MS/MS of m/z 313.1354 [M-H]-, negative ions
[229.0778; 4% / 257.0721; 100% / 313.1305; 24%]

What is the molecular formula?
C18H19FN2O2
Degree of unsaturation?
10
Groups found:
amide; benzene ring; pyridine; aryl fluoride
Proposed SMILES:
Cc1cncc(C(=O)NC2CC(C)(C)Oc3cc(F)ccc32)c1
Instrument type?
Bruker timsTOF Pro 2
Energy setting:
20 eV
CCS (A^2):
200.9
